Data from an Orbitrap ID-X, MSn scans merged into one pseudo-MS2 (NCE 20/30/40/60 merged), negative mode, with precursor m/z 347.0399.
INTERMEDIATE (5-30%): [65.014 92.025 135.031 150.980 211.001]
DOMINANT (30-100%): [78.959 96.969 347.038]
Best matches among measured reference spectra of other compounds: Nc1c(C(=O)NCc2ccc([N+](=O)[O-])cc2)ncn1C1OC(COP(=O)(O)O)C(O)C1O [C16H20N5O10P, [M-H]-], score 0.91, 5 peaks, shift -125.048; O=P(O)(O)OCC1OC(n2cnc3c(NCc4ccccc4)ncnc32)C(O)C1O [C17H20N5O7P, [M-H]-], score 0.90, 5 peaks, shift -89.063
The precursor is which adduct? [M-H]-
Candidate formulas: C10H13N4O8P (+0.2 ppm), C15H7F3N4O3 (+0.4 ppm), C18H9FN4OS (-2.7 ppm), C12H14ClF5N2S (-4.2 ppm), C12H13F5O4S (+4.9 ppm); 69 CHNOPSFCl formulas within 5 ppm
Which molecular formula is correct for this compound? C10H13N4O8P
Can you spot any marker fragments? 96.969 = dihydrogen phosphate, 78.959 = metaphosphate
Predicted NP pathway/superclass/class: Carbohydrates; Nucleosides
What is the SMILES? [nH]1cnc(=O)c2ncn(C3OC(COP(=O)(O)O)C(O)C3O)c12
Identity: IMP
